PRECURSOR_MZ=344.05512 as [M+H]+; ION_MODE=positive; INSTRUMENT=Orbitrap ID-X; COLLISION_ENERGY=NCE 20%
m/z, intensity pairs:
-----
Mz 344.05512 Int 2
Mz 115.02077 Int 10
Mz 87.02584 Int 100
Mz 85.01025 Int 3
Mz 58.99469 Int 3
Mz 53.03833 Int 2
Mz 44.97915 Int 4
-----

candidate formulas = C8H16Cl2N7O2P (-0.5 ppm), C7H16F3N3O5S2 (-1.5 ppm), C15H12F3NO3S (-3.4 ppm), C13H6FN7O4 (+3.8 ppm), C17H10FNO6 (-4.0 ppm); 55 CHNOPSFCl formulas within 5 ppm
formula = C15H12F3NO3S
fragments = 115.02077 C5H7OS+, 87.02584 C4H7S+, 85.01025 C4H5S+, 44.97915 CHS+
smiles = CSC1(C(=O)Nc2ccc3oc(C(F)(F)F)cc(=O)c3c2)CC1
